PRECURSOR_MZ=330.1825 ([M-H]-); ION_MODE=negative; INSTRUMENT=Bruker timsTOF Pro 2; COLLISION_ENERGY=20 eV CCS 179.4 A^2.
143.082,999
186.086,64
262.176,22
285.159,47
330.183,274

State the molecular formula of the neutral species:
C18H25N3O3
Structure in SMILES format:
NC(=O)C1CCC(CNC(=O)NC2CCCC2c2ccccc2)O1
